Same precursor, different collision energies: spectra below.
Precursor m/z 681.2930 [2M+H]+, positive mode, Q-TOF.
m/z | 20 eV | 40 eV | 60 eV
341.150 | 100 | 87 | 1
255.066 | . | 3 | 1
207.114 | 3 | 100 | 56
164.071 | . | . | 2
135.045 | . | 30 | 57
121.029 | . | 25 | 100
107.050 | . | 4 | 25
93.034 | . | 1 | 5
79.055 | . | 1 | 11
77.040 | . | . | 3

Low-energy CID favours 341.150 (C19H21N2O4+), whereas high-energy CID favours 121.029 (C7H5O2+).
{"fragments": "341.150 C19H21N2O4+; 207.114 C11H15N2O2+; 135.045 C8H7O2+; 121.029 C7H5O2+; 107.050 C7H7O+; 79.055 C6H7+", "formula": "C19H20N2O4", "smiles": "O=C(c1cccc(O)c1)N1CCN(C(=O)C2CC2c2ccco2)CC1"}
